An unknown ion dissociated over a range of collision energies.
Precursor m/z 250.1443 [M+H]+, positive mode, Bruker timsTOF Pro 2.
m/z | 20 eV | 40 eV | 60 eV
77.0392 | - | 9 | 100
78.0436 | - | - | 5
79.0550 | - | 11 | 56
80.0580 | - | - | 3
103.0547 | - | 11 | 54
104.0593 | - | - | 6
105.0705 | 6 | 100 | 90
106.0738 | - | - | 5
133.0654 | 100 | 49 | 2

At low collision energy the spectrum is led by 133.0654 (C9H9O+); at high energy, 77.0392 (C6H5+) takes over.
- What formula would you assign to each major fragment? 133.0654 C9H9O+, 105.0705 C8H9+, 103.0547 C8H7+, 77.0392 C6H5+
- What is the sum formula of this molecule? C14H19NO3
- Elucidated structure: Cc1cccc(C)c1C(=O)NCC(C)CC(=O)O
- Molecule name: 4-[(2,6-dimethylphenyl)formamido]-3-methylbutanoic acid
